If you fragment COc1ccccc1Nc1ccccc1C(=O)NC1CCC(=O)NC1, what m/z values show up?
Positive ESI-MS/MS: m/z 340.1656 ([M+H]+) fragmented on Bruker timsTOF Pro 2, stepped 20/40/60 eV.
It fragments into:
m/z: 129.0579 154.0657 155.0730 182.0606 183.0686 211.0637 226.0872 340.1659
int: 2.8 11.7 6.5 2.7 33.0 87.3 100.0 3.1
